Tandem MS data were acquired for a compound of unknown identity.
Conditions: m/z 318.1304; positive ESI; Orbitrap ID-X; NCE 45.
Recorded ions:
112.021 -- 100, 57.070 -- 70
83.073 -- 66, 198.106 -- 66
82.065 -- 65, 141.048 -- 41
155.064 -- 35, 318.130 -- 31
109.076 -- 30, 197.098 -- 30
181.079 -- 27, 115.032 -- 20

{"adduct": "[M+H]+", "neutral_mass": "317.1232", "precursor_ion": "C13H24N3O2S2+", "fragments": "198.106 C9H16N3S+; 197.098 C9H15N3S+; 155.064 C7H11N2S+; 141.048 C6H9N2S+; 112.021 C5H6NS+; 83.073 C5H9N+; 82.065 C5H8N+; 57.070 C4H9+", "diagnostic_ions": "57.070 = butyl cation", "formula": "C13H23N3O2S2", "rdbe": "4", "groups": "sulfonamide; piperidine", "smiles": "CCCCS(=O)(=O)N1CCC(c2nnc(CC)s2)CC1"}
